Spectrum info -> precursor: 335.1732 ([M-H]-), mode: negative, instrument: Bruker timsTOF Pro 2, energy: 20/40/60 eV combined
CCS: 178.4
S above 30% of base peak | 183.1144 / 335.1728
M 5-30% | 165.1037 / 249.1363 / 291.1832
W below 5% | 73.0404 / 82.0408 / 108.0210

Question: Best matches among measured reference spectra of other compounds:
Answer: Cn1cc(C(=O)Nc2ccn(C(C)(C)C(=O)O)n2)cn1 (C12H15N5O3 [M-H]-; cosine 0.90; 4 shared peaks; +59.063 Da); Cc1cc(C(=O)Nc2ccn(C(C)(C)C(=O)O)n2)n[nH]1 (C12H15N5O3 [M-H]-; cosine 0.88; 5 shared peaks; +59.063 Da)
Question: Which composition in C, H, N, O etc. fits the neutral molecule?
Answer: C16H24N4O4
Question: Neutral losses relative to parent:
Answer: CO2 (carbon dioxide) to 291.1832
Question: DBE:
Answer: 7
Question: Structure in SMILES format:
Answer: CC(C)(C(=O)O)n1ccc(NC(=O)CN2CCCCCCC2=O)n1
